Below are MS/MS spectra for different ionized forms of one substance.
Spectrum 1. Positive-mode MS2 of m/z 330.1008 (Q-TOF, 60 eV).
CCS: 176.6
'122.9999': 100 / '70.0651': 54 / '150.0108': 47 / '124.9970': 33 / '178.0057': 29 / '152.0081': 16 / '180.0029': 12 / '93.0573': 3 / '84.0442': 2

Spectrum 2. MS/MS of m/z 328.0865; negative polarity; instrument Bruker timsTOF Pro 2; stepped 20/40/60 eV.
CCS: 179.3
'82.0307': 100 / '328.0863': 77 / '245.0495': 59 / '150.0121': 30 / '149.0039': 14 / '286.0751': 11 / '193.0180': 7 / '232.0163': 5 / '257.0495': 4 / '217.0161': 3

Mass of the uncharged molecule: 329.0935 from 330.1008 as [M+H]+; 329.0938 from 328.0865 as [M-H]-.
{"formula": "C17H16ClN3O2", "fragments": "from the [M-H]- precursor, 286.0751 C15H13ClN3O-, 245.0495 C13H10ClN2O-, 150.0121 C8H5ClN-, 149.0039 C8H4ClN-, 82.0307 C4H4NO-", "smiles": "Cc1cc(C2CCCN2C(=O)c2cc3cc(Cl)ccc3[nH]2)no1"}
